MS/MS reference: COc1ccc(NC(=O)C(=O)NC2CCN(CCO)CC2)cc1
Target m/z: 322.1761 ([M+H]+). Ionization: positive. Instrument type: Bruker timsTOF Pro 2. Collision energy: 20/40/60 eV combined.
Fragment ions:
dominant: 128.107 [C7H14NO+]; 322.177 [C16H24N3O4+]. intermediate: 84.081 [C5H10N+]; 100.076 [C5H10NO+]; 171.113 [C8H15N2O2+]. minor: 74.060 [C3H8NO+]; 110.097 [C7H12N+]; 122.060 [C7H8NO+]; 126.092 [C7H12NO+]; 153.103 [C8H13N2O+].
CCS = 185.0
